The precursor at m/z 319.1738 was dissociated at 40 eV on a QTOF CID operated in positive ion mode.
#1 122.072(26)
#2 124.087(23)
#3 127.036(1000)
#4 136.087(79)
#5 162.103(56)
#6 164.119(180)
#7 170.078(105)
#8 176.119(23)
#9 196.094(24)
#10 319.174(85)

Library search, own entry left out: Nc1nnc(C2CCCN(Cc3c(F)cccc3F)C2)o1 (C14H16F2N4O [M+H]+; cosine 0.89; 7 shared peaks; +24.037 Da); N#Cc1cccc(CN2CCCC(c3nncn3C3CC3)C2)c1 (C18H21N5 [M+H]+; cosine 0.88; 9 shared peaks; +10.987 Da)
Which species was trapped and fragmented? [M+H]+
Based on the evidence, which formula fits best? C17H20F2N4
Assigned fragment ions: 170.078 C9H10F2N+; 164.119 C9H14N3+; 162.103 C9H12N3+; 136.087 C7H10N3+; 127.036 C7H5F2+
IHD? 9
What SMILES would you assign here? Fc1ccc(CN2CCCC(c3nncn3C3CC3)C2)cc1F
